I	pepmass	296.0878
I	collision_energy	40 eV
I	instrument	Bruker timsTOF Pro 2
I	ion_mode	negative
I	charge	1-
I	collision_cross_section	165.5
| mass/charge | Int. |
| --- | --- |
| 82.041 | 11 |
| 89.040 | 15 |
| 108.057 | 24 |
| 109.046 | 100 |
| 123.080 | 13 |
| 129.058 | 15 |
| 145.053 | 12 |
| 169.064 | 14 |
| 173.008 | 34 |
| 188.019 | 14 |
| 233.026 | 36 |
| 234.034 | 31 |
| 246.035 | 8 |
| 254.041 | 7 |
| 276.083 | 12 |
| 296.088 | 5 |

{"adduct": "[M-H]-", "candidate_formulas": "C13H16FN3O2S (+1.2 ppm), C11H21FNO3PS (-4.4 ppm), C10H14F3N3O4 (+4.8 ppm), C14H17FNO3P (+7.0 ppm); 34 CHNOPSFCl formulas within 10 ppm", "formula": "C13H16FN3O2S", "fragments": "234.034 C10H8N3O2S-, 233.026 C10H7N3O2S-, 188.019 C7H7FNO2S-, 173.008 C7H6FO2S-, 109.046 C7H6F-", "groups": "sulfonamide, benzene ring, pyrazole, aryl fluoride", "smiles": "Cc1ccc(F)c(S(=O)(=O)Nc2ccnn2C(C)C)c1", "name": "2-fluoro-5-methyl-N-[1-(propan-2-yl)-1H-pyrazol-5-yl]benzene-1-sulfonamide"}
